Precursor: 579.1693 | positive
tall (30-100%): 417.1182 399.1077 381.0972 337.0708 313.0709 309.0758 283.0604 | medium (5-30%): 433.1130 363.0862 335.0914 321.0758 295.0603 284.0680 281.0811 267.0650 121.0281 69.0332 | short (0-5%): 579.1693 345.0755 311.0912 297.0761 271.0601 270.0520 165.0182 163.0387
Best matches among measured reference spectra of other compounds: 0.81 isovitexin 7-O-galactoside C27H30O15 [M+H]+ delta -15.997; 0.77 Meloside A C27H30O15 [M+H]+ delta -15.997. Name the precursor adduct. [M+H]+. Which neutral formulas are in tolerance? C27H30O14 (-2.6 ppm), C28H25F2N6O4P (-3.9 ppm), C15H33F2N4O15P (-4.8 ppm); 401 CHNOPSFCl formulas within 5 ppm. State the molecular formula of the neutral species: C27H30O14. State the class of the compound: Phenylpropanoids and polyketides > Flavonoids > Flavonoid glycosides. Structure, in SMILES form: CC1OC(Oc2cc(O)c3c(=O)cc(-c4ccc(O)cc4)oc3c2C2OC(CO)C(O)C(O)C2O)C(O)C(O)C1O. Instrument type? Orbitrap ID-X. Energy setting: stepped or merged NCE 20/30/60.
